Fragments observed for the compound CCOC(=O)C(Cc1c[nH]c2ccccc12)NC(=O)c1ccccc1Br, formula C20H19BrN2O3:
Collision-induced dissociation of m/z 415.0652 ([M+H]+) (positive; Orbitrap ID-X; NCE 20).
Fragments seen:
130.065 <19> = C9H8N+
170.060 <3> = C11H8NO+
182.944 <56> = C7H4BrO+
188.071 <7> = C11H10NO2+
216.102 <19> = C13H14NO2+
239.966 <3> = C9H7BrNO2+
323.018 <3> = C17H12BrN2+
341.029 <100> = C17H14BrN2O+
369.024 <8> = C18H14BrN2O2+
